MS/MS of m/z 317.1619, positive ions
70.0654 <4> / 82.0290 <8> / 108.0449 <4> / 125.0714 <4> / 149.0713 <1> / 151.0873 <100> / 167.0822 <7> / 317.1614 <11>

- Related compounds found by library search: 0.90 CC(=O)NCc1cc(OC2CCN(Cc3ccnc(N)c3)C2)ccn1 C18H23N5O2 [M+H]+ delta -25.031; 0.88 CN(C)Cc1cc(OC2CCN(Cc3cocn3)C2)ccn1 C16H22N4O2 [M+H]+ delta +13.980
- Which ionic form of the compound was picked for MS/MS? [M+H]+
- Candidate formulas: C16H20N4O3 (+3.4 ppm), C16H20F4N2 (-5.2 ppm), C9H17FN10O2 (+8.3 ppm), C13H26F2O4S (+8.3 ppm); 35 CHNOPSFCl formulas within 10 ppm
- Proposed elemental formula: C16H20N4O3
- For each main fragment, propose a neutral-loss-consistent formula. 167.0822 C8H11N2O2+, 151.0873 C8H11N2O+, 82.0290 C4H4NO+
- Can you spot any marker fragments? 70.0654 = pyrrolinium (proline/pyrrolidine immonium)
- Groups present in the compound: amide, tertiary amine, pyridine, pyrrolidine
- Which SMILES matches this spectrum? CC(=O)NCc1cc(OC2CCN(Cc3cocn3)C2)ccn1
- MS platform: Bruker timsTOF Pro 2
- Which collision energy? stepped 20/40/60 eV
- Collision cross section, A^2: 172.2
